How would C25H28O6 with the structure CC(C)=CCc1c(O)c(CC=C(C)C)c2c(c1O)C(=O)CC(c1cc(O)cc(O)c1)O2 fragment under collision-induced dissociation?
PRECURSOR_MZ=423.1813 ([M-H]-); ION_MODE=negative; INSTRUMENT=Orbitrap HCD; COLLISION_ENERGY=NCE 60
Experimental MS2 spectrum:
30-100%: 135.045 [C8H7O2-]
5-30%: 65.003 / 133.066
0-5%: 109.029 [C6H5O2-] / 134.037 [C8H6O2-] / 175.003
